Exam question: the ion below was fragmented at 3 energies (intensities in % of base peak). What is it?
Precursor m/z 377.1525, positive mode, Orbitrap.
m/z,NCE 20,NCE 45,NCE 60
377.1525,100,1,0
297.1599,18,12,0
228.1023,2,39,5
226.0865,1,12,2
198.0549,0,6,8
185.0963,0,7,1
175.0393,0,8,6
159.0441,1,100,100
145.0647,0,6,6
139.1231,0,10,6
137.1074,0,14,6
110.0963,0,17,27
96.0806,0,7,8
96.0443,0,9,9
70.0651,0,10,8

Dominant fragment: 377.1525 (C19H25N2O4S+) at low energy, 159.0441 (C10H7O2+) at high energy.
1. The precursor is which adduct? [M+H]+
2. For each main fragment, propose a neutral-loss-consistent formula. 297.1599 C18H21N2O2+, 228.1023 C14H14NO2+, 226.0865 C14H12NO2+, 159.0441 C10H7O2+, 137.1074 C8H13N2+, 110.0963 C7H12N+
3. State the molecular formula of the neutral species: C19H24N2O4S
4. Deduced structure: CS(=O)(=O)Cc1c(C(=O)N2CCC(N3CCCC3)C2)oc2ccccc12
5. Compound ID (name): 1'-[3-(methanesulfonylmethyl)-1-benzofuran-2-carbonyl]-1,3'-bipyrrolidine
